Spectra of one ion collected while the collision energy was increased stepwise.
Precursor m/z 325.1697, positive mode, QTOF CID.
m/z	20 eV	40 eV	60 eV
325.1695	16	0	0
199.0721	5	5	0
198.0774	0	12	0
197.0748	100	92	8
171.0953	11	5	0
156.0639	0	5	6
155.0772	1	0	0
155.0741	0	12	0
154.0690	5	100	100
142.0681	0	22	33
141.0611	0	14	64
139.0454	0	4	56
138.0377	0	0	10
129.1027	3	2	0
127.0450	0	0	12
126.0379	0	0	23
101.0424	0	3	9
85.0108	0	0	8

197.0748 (C9H13N2OS+) dominates at low energy and 154.0690 (C8H12NS+) at high energy.
1. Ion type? [M+H]+
2. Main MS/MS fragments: 197.0748 C9H13N2OS+, 171.0953 C8H15N2S+, 154.0690 C8H12NS+, 142.0681 C7H12NS+, 141.0611 C7H11NS+, 139.0454 C7H9NS+, 138.0377 C7H8NS+, 127.0450 C6H9NS+
3. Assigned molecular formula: C15H24N4O2S
4. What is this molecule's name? 3-[2-(4-ethyl-5-methyl-1,3-thiazol-2-yl)ethyl]-1-(1-methyl-6-oxopiperidin-3-yl)urea
5. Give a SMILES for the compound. N(C(=O)NCCc1nc(CC)c(C)s1)C1CCC(=O)N(C)C1
